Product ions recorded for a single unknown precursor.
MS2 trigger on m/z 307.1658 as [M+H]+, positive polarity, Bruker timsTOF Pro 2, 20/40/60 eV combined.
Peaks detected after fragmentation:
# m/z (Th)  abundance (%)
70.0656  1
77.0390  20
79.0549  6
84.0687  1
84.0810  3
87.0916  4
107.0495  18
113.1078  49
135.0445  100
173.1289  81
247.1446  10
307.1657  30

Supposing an [M+H]+ ion, M works out to 307.1658 - 1.0073 = 306.1585 Da.
Against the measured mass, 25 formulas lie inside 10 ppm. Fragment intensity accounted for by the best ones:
C9H22N8O2S -0.4 ppm, 66%
C16H22N2O4 +1.8 ppm, 100%
C10H23N6O3P +5.2 ppm, 66%
C16H22N2O4 explains the most fragment signal, so it is taken as the formula (+1.8 ppm, 7 rings plus double bonds).
Fragments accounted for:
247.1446 C14H19N2O2+, loss of acetic acid (C2H4O2)
173.1289 C8H17N2O2+, loss of C8H6O2
135.0445 C8H7O2+, loss of C8H16N2O2
113.1078 C6H13N2+, loss of C10H10O4
107.0495 C7H7O+, loss of C9H16N2O3
87.0916 C4H11N2+, loss of C12H12O4
84.0810 C5H10N+, loss of C11H13NO4
79.0549 C6H7+, loss of C10H16N2O4
77.0390 C6H5+, loss of C10H18N2O4; phenyl
Conclusion: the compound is Cc1ccc(C(=O)N2CCN(C(C)CC(=O)O)CC2)c(O)c1, formula C16H22N2O4.
